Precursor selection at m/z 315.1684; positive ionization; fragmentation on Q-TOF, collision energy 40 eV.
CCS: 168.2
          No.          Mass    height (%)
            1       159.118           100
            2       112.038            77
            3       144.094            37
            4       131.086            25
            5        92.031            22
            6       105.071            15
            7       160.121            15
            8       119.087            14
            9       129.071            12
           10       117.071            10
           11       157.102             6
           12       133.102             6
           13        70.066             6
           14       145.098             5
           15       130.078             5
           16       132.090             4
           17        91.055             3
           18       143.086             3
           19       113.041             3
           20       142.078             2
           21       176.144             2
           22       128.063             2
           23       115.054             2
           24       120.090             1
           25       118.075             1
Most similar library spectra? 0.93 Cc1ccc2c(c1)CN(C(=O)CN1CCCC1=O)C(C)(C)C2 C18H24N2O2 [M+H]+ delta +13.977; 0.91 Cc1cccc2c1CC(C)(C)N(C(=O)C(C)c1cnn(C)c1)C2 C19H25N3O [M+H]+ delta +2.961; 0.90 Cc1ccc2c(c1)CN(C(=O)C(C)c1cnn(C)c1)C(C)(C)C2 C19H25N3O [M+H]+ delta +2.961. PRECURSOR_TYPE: [M+H]+. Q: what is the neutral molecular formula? C16H21F3N2O. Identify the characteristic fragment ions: 70.066 = pyrrolinium (proline/pyrrolidine immonium). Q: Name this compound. 1-[2-(2,5-dimethylphenyl)pyrrolidin-1-yl]-2-[(2,2,2-trifluoroethyl)amino]ethan-1-one. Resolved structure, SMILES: Cc1ccc(C)c(C2CCCN2C(=O)CNCC(F)(F)F)c1.
